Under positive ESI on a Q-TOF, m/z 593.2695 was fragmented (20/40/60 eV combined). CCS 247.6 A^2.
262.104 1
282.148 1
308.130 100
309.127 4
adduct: [2M+Na]+
formula: C14H23NO3S
fragments: 308.130 C14H23NNaO3S+
